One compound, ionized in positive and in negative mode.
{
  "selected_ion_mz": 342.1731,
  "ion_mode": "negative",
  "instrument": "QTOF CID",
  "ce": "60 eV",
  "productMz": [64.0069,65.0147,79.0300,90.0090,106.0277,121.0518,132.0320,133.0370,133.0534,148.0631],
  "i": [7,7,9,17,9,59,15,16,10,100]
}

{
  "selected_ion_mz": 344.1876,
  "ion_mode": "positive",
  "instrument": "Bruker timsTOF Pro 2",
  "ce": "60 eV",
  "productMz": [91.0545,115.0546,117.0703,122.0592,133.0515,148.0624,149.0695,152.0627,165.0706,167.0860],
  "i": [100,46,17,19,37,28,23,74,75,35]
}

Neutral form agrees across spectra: 343.1804 from 342.1731 as [M-H]-, 343.1803 from 344.1876 as [M+H]+.
Formula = C21H21N5
Fragments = from the [M-H]- precursor, 148.0631 C6H6N5-; 133.0534 C6H5N4-; 132.0320 C5H2N5-; 121.0518 C5H5N4-
Smiles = Cn1ncc2c(NCCC(c3ccccc3)c3ccccc3)ncnc21
